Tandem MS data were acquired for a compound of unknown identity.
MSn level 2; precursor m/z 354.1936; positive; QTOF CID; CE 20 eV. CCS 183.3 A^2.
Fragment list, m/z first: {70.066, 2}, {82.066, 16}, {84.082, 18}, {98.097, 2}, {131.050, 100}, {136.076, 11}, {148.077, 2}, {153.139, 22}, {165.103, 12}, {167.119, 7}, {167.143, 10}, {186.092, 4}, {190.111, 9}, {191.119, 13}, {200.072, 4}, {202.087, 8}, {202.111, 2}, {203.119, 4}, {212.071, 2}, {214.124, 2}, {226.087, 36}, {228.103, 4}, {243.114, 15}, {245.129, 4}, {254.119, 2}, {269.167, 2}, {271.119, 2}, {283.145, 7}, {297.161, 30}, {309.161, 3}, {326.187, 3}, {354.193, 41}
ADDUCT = [M+H]+
FRAGMENTS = 190.111 C9H12N5+; 131.050 C9H7O+; 84.082 C5H10N+; 82.066 C5H8N+
DIAGNOSTIC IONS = 84.082 = tetrahydropyridinium (piperidine type)
FORMULA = C19H23N5O2
SMILES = Cc1c(C(=O)N(C)Cc2cc3ccccc3o2)nnn1C1CCNCC1
NAME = N-[(1-benzofuran-2-yl)methyl]-N,5-dimethyl-1-(piperidin-4-yl)-1H-1,2,3-triazole-4-carboxamide
